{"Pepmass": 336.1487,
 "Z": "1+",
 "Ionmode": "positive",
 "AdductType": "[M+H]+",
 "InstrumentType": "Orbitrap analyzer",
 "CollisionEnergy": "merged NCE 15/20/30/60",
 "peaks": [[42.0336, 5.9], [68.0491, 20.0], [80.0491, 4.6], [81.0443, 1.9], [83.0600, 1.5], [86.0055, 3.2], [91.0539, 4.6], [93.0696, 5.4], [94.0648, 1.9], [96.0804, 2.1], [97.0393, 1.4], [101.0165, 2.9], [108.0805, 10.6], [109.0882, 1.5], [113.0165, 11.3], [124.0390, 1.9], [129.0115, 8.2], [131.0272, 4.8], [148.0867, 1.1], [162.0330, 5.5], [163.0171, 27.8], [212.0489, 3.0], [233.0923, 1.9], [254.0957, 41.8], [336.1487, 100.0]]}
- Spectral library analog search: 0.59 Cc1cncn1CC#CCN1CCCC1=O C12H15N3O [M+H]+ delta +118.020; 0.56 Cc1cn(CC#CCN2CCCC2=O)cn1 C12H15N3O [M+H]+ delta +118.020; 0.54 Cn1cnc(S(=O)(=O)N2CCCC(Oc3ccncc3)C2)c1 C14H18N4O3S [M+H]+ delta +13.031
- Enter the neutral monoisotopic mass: 335.1416
- Formulas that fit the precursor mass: C15H21N5O2S (-0.5 ppm), C16H27Cl2NO2 (-1.4 ppm), C9H24Cl2FN7O (+3.2 ppm), C14H25NO6S (+3.5 ppm); 23 CHNOPSFCl formulas within 5 ppm
- Which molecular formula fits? C15H21N5O2S
- Give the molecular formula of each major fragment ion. 254.0957 C11H16N3O2S+, 162.0330 C4H8N3O2S+, 129.0115 C4H5N2OS+, 108.0805 C7H10N+, 93.0696 C7H9+, 91.0539 C7H7+, 80.0491 C5H6N+, 68.0491 C4H6N+
- Predicted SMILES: Cc1cnn(C2CC3CCC(C2)N3S(=O)(=O)c2cn(C)cn2)c1
